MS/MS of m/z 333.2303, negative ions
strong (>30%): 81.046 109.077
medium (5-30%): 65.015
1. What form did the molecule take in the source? [M-H]-
2. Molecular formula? C18H30N4O2
3. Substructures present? amide, tertiary amine, piperidine, pyrazole
4. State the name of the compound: N-{[4-(piperidin-1-yl)oxan-4-yl]methyl}-3-propyl-1H-pyrazole-5-carboxamide
5. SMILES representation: n1[nH]c(C(=O)NCC2(N3CCCCC3)CCOCC2)cc1CCC
6. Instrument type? Bruker timsTOF Pro 2
7. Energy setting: 60 eV
8. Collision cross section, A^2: 191.6
